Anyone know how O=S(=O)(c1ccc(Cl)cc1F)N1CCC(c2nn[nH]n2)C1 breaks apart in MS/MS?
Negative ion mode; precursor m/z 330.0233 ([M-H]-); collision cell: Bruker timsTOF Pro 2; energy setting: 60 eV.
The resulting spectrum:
63.9653 29
77.9658 22 NO2S-
87.0231 20
95.0359 64 C3H3N4-
108.9854 615 C6H2Cl-
111.0004 41 C6H4Cl-
114.0191 26
115.0301 63
128.9907 999 C6H3ClF-
141.0460 24
151.0073 36
155.0644 22
175.0062 59
202.0198 23
Ion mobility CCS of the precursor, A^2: 164.1
